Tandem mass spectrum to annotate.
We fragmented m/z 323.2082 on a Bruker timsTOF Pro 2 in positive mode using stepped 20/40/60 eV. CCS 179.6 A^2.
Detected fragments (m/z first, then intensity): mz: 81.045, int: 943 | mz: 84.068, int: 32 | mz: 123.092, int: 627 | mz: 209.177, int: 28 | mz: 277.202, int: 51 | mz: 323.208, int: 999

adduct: [M+H]+
formula: C16H26N4O3
smiles: C1OCCC1(C(=O)O)N1CCN(Cc2ccn(C(C)C)n2)CC1
